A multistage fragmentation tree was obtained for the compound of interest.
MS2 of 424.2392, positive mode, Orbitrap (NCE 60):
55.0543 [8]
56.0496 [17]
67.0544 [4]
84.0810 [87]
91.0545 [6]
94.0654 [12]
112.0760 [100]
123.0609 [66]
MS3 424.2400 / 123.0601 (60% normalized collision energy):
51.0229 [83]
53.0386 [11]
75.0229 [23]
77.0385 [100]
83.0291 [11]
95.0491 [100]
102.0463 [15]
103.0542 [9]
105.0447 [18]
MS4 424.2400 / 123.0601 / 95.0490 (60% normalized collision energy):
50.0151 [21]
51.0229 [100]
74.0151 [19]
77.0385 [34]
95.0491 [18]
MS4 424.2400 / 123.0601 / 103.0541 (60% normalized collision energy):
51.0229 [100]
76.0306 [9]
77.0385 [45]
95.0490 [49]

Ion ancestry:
C25H31FN3O2+, minus C17H23N3O2 gives C8H8F+, minus FH gives C8H7+
Identify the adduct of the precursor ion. [M+H]+. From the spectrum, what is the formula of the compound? C25H30FN3O2. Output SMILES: Cc1ccc(CNC(=O)C2CCN(C(=O)NC3CC(c4ccccc4)C3)CC2)cc1F.
